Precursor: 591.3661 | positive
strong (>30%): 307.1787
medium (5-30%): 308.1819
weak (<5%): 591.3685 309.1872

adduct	[2M+Na]+
formula	C18H24N2O
fragments	307.1787 C18H24N2NaO+
instrument	Bruker timsTOF Pro 2
collision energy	stepped 20/40/60 eV
ccs	252.7
